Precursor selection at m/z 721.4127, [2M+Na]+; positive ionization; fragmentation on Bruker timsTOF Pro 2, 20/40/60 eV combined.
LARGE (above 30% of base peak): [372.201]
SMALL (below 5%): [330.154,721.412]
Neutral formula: C17H27N5O3
In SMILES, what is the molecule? C1(C)=C(C(=O)NC(C)CCC(=O)OC(C)C)C(C)n2ncnc2N1C
Name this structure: propan-2-yl 4-({4,5,7-trimethyl-4H,7H-[1,2,4]triazolo[1,5-a]pyrimidin-6-yl}formamido)pentanoate
